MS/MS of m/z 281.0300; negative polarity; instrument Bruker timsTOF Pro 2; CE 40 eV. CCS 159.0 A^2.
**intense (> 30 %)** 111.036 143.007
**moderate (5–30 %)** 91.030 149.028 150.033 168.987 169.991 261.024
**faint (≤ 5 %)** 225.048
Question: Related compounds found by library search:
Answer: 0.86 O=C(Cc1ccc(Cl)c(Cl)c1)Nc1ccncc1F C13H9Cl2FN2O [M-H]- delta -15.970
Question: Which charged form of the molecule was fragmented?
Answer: [M-H]-
Question: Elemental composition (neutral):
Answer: C13H9ClF2N2O
Question: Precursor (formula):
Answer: C13H8ClF2N2O-
Question: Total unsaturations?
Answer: 9
Question: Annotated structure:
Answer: c1cncc(F)c1NC(=O)Cc1ccc(F)cc1Cl
